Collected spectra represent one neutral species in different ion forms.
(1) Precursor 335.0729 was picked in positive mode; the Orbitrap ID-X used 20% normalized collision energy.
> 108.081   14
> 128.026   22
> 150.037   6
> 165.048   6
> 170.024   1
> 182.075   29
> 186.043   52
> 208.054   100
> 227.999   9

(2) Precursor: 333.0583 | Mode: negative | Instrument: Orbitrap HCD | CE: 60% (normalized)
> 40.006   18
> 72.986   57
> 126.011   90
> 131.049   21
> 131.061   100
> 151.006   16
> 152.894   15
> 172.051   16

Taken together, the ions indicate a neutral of 334.0656 from 335.0729 as [M+H]+; 334.0656 from 333.0583 as [M-H]-.
formula	C15H15ClN4OS
fragments	from the [M+H]+ precursor, 208.054 C9H10N3OS+, 186.043 C7H9ClN3O+, 182.075 C8H12N3S+, 128.026 C6H7ClN+, 108.081 C7H10N+
smiles	c1cc(C)ccc1NC(=S)NNC(=O)Nc1ccc(Cl)cc1
name	N-(4-chlorophenyl)-2-(4-toluidinocarbothioyl)hydrazinecarboxamide
